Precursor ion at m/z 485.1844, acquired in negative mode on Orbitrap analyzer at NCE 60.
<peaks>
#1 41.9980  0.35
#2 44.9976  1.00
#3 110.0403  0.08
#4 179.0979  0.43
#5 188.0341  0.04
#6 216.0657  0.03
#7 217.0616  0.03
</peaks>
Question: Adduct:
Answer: [M+HCOO]-
Question: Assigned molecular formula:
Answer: C23H25FN4O4
Question: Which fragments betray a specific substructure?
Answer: 41.9980 = cyanate
Question: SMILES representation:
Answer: c1c(N2CC(NC(=O)N3CCN(c4ccc(F)cc4)CC3)CC2=O)ccc2c1OCCO2
